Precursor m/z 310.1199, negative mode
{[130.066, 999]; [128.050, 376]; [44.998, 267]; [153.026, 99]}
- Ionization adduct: [M+HCOO]-
- What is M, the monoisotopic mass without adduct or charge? 265.1215
- Chemical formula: C16H15N3O
- Functional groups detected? amide, nitrile, benzene ring, pyridine
- Connectivity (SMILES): c1nccc(C)c1NC(=O)C(C)c1cccc(C#N)c1
- Instrument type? Orbitrap ID-X
- Energy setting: NCE 60
